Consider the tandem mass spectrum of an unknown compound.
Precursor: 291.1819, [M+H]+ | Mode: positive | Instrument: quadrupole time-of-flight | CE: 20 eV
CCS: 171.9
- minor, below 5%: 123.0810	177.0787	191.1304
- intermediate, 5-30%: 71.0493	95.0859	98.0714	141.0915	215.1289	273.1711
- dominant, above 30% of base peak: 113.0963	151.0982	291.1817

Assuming [M+H]+, subtracting the adduct gives 291.1819 - 1.0073 = 290.1746 Da for the neutral.
Formula: C15H22N4O2, +1.2 ppm, RDBE 7 (one of 11 candidates at 10 ppm).
Observed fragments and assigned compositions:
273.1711 C15H21N4O+, loss of water (H2O)
215.1289 C12H15N4+, loss of C3H8O2
151.0982 C7H11N4+, loss of C8H12O2
141.0915 C8H13O2+, loss of C7H10N4
113.0963 C7H13O+, loss of C8H10N4O
Identity: N-[1-(2-cyanoethyl)-5-methyl-1H-pyrazol-3-yl]-2-ethyloxane-3-carboxamide, C15H22N4O2, structure c1c(NC(=O)C2CCCOC2CC)nn(CCC#N)c1C.
